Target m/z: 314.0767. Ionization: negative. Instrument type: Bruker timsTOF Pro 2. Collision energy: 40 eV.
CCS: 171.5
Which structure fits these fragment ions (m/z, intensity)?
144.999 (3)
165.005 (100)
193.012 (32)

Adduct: [M-H]-
Neutral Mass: 315.0842
Precursor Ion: C16H13FN3OS-
Formula: C16H14FN3OS
Rdbe: 11
Groups: methoxy, thioether, benzene ring, aryl fluoride
Smiles: COc1cccc(CSc2nnc(-c3ccccc3F)[nH]2)c1
Name: 3-(2-fluorophenyl)-5-{[(3-methoxyphenyl)methyl]sulfanyl}-4H-1,2,4-triazole
